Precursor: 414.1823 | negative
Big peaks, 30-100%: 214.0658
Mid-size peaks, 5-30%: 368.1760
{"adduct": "[M+HCOO]-", "neutral_mass": "369.1835", "formula": "C16H27N5O3S", "precursor_ion": "C17H28N5O5S-", "neutral_losses": "CH2O2 (formic acid from the adduct) to 368.1760", "smiles": "CCN(CCNC(=O)N1CCS(=O)(=O)CC1c1cnn(C)c1)C1CC1", "instrument": "Bruker timsTOF Pro 2", "collision_energy": "20 eV", "ccs": "197.5"}
